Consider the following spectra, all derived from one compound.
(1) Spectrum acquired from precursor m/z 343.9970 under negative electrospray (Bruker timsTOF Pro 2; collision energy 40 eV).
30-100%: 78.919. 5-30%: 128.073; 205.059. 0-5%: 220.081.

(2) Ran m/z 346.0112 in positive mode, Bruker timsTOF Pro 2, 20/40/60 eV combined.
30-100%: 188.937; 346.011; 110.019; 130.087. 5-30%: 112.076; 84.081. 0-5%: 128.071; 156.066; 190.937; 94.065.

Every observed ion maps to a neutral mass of 345.0043 from 343.9970 as [M-H]-, 345.0039 from 346.0112 as [M+H]+.
Composition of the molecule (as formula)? C13H16BrNO3S
Which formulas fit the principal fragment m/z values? from the [M+H]+ precursor, 188.937 C6H6BrS+, 130.087 C6H12NO2+, 112.076 C6H10NO+, 110.019 C6H6S+, 84.081 C5H10N+
Putative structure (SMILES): CC(C(=O)N1CCC(C(=O)O)CC1)c1ccc(Br)s1
